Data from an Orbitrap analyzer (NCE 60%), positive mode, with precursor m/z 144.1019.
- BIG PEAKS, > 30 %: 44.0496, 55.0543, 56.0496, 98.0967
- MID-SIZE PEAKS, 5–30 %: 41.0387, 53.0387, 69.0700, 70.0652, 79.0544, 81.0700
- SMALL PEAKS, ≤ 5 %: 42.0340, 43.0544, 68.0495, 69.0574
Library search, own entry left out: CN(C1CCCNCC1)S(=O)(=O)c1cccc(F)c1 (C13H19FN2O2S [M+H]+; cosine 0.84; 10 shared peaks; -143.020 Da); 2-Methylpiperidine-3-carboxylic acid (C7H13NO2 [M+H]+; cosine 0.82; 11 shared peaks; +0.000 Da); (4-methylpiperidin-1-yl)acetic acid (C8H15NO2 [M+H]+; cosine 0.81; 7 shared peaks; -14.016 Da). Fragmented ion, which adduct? [M+H]+. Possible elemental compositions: C7H13NO2 (0.0 ppm). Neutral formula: C7H13NO2. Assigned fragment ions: 98.0967 C6H12N+, 81.0700 C6H9+, 79.0544 C6H7+, 70.0652 C4H8N+, 69.0700 C5H9+, 56.0496 C3H6N+, 55.0543 C4H7+, 44.0496 C2H6N+. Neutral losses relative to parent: CH2O2 (formic acid (or H2O + CO)) to 98.0967, C2H5NO2 (glycine) to 69.0700. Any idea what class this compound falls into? Organic acids and derivatives / Carboxylic acids and derivatives. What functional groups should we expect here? carboxylic acid; secondary amine. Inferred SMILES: O=C(O)C1CCCCCN1. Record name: azepane-2-carboxylic acid.
